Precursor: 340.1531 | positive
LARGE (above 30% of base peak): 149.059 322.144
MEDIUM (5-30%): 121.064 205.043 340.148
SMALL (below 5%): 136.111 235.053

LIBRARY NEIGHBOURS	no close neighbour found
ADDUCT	[M+H]+
CANDIDATE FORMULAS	C15H21F4NO3 (+0.2 ppm), C12H22F5NO4 (-3.2 ppm), C20H21NO4 (-3.6 ppm), C16H17N7O2 (+4.3 ppm), C8H18F5N7O2 (+4.7 ppm); 27 CHNOPSFCl formulas within 5 ppm
FORMULA	C20H21NO4
FRAGMENTS	322.144 C20H20NO3+, 149.059 C9H9O2+, 121.064 C8H9O+
NEUTRAL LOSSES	H2O (water) to 322.144
SMILES	c1ccc2cc(C(C)(O)CNC(=O)c3ccccc3OCC)oc2c1
INSTRUMENT	Orbitrap ID-X
COLLISION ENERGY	NCE 20%
